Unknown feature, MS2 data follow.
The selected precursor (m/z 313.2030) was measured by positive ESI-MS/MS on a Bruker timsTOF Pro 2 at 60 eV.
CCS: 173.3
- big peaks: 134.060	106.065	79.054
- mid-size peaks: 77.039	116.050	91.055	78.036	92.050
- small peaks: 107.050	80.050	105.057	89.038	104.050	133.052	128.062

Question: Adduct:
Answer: [M+H]+
Question: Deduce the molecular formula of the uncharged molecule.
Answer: C18H24N4O
Question: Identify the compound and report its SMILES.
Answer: Cc1cc(C)n(CC2CCCN2Cc2cccc(C(N)=O)c2)n1
